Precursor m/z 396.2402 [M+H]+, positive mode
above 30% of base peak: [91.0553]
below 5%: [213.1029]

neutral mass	395.2321
formula	C22H29N5O2
groups	amide; tertiary amine; benzene ring; piperazine; pyrazole
name	2-[4-(1-benzyl-3,5-dimethyl-1H-pyrazole-4-carbonyl)piperazin-1-yl]-N-cyclopropylacetamide
smiles	Cc1nn(Cc2ccccc2)c(C)c1C(=O)N1CCN(CC(=O)NC2CC2)CC1
instrument	Bruker timsTOF Pro 2
collision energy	60 eV
ccs	209.5
